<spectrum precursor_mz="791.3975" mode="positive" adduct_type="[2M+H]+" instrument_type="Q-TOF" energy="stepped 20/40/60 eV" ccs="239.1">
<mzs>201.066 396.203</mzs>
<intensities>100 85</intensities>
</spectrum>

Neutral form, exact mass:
395.1957
Formula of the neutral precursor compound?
C21H25N5O3
For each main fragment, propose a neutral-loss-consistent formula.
396.203 C21H26N5O3+, 201.066 C11H9N2O2+
Ring/double-bond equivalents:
12
Top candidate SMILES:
CC(C)c1nc(C2CCN(C(=O)c3ccc4c(c3)[nH]c(=O)n4C3CC3)CC2)no1
